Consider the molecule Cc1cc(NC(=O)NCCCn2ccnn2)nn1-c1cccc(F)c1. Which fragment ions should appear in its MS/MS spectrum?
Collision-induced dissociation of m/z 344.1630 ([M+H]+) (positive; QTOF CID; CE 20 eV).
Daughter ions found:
<pre>
110.0721 [8]
127.0986 [100] C5H11N4+
153.0774 [3] C6H9N4O+
192.0936 [57] C10H11FN3+
218.0727 [67] C11H9FN3O+
247.0988 [5] C12H12FN4O+
275.1305 [91] C14H16FN4O+
344.1629 [8] C16H19FN7O+
</pre>
